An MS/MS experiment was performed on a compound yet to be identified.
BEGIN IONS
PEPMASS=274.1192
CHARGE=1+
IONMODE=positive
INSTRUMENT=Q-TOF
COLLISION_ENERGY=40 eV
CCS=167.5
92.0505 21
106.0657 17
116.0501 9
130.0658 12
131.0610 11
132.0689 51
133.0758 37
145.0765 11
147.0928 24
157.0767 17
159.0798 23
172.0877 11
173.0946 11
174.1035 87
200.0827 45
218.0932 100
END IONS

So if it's [M+H]+, the molecule itself is 274.1192 - 1.0073 = 273.1119 Da.
Of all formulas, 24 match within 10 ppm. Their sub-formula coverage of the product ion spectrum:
C14H15N3O3 +2.1 ppm, 100%
C12H17F2N3S +2.9 ppm, 85%
C8H16N7O2P +5.9 ppm, 98%
C12H12FN7 -6.9 ppm, 80%
Result: C14H15N3O3 (+2.1 ppm, RDBE 9). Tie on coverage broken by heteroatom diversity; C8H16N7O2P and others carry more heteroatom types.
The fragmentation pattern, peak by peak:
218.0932 C11H12N3O2+, loss of C3H4O
200.0827 C11H10N3O+, loss of C3H6O2 (methyl acetate or propionic acid)
174.1035 C10H12N3+, loss of C4H4O3
157.0767 C10H9N2+, loss of C4H7NO3
92.0505 C6H6N+, loss of C8H10N2O3
Proposed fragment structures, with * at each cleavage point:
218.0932 *Nc1cccc(-n2ncc(C(=O)O)c2C)c1
174.1035 *Nc1cccc(-n2ncc(*)c2C)c1
157.0767 *c1cccc(-n2ncc(*)c2C)c1
92.0505 *Nc1cccc(*)c1
Output: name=5-methyl-1-(3-propanamidophenyl)-1H-pyrazole-4-carboxylic acid; formula=C14H15N3O3; smiles=CCC(=O)Nc1cccc(-n2ncc(C(=O)O)c2C)c1
